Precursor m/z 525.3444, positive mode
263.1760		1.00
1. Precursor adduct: [2M+H]+
2. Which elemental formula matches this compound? C15H22N2O2
3. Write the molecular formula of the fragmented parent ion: C30H45N4O4+
4. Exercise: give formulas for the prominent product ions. 263.1760 C15H23N2O2+
5. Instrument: Bruker timsTOF Pro 2
6. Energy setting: 20 eV
7. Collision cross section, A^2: 225.8
